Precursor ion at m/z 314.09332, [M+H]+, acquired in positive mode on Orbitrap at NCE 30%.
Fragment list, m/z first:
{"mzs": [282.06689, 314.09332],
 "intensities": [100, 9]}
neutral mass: 313.0863
formula: C16H12FN3O3
precursor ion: C16H13FN3O3+
fragments: 282.06689 C15H9FN3O2+
rdbe: 12
smiles: c1(C(=O)c2ccc(F)cc2)ccc2nc(NC(=O)OC)[nH]c2c1
name: Flubendazole
